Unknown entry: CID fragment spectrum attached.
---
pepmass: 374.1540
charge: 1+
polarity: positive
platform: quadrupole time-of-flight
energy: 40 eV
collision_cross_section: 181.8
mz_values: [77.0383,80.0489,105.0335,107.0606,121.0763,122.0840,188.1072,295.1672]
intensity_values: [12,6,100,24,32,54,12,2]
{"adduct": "[M+H]+", "neutral_mass": "373.1460", "precursor_ion": "C19H24N3O3S+", "formula": "C19H23N3O3S", "smiles": "CN(Cc1ccncc1)S(=O)(=O)C1CCCN(C(=O)c2ccccc2)C1", "name": "1-benzoyl-N-methyl-N-[(pyridin-4-yl)methyl]piperidine-3-sulfonamide"}
